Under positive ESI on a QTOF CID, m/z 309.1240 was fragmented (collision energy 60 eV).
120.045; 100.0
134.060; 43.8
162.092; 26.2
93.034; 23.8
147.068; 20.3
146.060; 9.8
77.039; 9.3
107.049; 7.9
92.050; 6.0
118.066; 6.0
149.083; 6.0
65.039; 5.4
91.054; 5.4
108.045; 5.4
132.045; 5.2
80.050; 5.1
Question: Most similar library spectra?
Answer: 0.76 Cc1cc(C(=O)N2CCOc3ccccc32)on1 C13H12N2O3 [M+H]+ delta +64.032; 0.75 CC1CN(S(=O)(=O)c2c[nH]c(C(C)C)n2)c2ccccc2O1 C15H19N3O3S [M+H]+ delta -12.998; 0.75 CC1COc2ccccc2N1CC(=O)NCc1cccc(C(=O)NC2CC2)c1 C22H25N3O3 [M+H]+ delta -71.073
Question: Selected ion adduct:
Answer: [M+H-NH3]+
Question: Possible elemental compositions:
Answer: C18H19N3O3 (+1.9 ppm), C13H28ClN3S2 (+6.0 ppm), C18H22ClF2N (+7.3 ppm); 38 CHNOPSFCl formulas within 10 ppm
Question: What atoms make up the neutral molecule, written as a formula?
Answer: C18H19N3O3
Question: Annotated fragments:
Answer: 162.092 C10H12NO+, 134.060 C8H8NO+, 120.045 C7H6NO+
Question: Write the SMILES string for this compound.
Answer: CC1CN(CC(=O)Nc2ccccc2C(N)=O)c2ccccc2O1
Question: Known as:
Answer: 2-[2-(2-methyl-3,4-dihydro-2H-1,4-benzoxazin-4-yl)acetamido]benzamide
